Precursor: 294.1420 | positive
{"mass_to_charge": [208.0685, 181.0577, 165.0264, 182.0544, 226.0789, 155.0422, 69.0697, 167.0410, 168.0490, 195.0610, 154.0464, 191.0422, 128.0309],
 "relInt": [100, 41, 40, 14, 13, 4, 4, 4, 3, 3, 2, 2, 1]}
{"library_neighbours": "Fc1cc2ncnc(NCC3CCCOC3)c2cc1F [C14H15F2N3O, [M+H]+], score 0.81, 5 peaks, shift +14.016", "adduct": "[M+H]+", "formula": "C15H17F2N3O", "fragments": "208.0685 C10H8F2N3+; 182.0544 C8H6F2N3+; 165.0264 C8H3F2N2+", "groups": "alcohol, benzene ring, aryl fluoride", "smiles": "c12cc(F)c(F)cc1ncc(N(CCO)C1CCCC1)n2", "instrument": "Bruker timsTOF Pro 2", "collision_energy": "40 eV", "ccs": "164.6"}
